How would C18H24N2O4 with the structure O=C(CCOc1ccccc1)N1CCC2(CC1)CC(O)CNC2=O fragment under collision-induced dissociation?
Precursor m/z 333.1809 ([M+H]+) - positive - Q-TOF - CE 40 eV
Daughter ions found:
77.0389 34 C6H5+
79.0548 21 C6H7+
107.0495 104 C7H7O+
120.0813 28 C8H10N+
122.0965 24 C8H12N+
137.1079 63 C8H13N2+
149.0601 34 C9H9O2+
155.0822 41 C7H11N2O2+
167.1191 23 C9H15N2O+
168.1024 233 C9H14NO2+
183.1134 213 C9H15N2O2+
185.1290 999 C9H17N2O2+
209.1288 21 C11H17N2O2+
211.1084 146 C10H15N2O3+
239.1401 295 C12H19N2O3+
